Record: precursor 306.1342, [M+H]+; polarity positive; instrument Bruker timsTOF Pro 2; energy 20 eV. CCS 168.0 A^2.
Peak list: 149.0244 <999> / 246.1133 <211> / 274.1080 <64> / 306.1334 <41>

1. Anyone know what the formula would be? C16H19NO5
2. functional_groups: ester, amide, methoxy, benzene ring
3. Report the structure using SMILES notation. COC(=O)C1(NC(=O)c2ccc3c(c2)OCO3)CCCCC1
